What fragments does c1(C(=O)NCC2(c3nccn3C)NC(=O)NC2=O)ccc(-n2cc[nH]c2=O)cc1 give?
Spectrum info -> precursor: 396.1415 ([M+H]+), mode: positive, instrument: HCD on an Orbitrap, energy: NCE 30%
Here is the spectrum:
- strong (above 30% of base peak): 181.072	187.050
